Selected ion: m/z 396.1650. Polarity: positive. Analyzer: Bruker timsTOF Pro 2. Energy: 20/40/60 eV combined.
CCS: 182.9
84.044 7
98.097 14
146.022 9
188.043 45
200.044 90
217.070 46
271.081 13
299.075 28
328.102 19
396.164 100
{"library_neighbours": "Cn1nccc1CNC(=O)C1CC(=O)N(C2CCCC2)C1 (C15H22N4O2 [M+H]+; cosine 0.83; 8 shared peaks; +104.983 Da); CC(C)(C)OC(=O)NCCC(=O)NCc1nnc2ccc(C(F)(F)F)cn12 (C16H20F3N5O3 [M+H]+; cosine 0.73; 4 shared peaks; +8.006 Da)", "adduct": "[M+H]+", "neutral_mass": "395.1569", "candidate_formulas": "C14H26ClN5O6 (+1.4 ppm), C18H20F3N5O2 (+2.1 ppm), C24H18FN5 (+7.8 ppm); 105 CHNOPSFCl formulas within 10 ppm", "formula": "C18H20F3N5O2", "fragments": "328.102 C13H13F3N5O2+, 299.075 C12H10F3N4O2+, 271.081 C11H10F3N4O+, 217.070 C8H8F3N4+, 200.044 C8H5F3N3+, 188.043 C7H5F3N3+, 98.097 C6H12N+, 84.044 C4H6NO+", "smiles": "C1CCC(N2CC(C(=O)NCc3nnc4ccc(C(F)(F)F)cn34)CC2=O)C1"}
